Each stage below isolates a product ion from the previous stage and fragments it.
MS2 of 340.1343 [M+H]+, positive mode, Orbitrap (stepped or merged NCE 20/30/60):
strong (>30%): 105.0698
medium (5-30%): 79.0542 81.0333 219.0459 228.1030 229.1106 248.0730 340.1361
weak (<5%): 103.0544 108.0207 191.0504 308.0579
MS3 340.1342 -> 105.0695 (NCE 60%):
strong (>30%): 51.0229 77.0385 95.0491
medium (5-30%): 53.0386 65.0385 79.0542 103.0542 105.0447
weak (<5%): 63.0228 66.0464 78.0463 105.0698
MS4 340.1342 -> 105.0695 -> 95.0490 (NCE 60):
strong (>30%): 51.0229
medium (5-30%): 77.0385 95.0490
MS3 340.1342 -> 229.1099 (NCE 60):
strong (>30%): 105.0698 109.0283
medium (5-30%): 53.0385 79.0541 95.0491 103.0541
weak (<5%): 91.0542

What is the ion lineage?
C20H19FNO3+ -(C12H10FNO3)-> C8H9+
C20H19FNO3+ -(C6H4FO)-> C14H15NO2+
Formula	C20H18FNO3
Smiles	Cc1ccc(CNC(=O)c2ccc(COc3ccc(F)cc3)o2)cc1
Name	5-[(4-fluorophenoxy)methyl]-N-(4-methylbenzyl)-2-furamide
